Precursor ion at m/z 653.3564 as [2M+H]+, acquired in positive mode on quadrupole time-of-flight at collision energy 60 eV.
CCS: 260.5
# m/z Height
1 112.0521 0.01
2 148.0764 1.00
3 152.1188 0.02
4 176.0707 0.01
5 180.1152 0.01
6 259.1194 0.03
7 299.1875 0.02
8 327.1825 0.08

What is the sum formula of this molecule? C18H22N4O2. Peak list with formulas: 327.1825 C18H23N4O2+, 148.0764 C9H10NO+. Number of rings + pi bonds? 10. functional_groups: amide; secondary amine; benzene ring; pyrazole. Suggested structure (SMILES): O=C(Nc1cnn(C2CCCC2)c1)C1NCCOc2ccccc21. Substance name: N-(1-cyclopentyl-1H-pyrazol-4-yl)-2,3,4,5-tetrahydro-1,4-benzoxazepine-5-carboxamide.
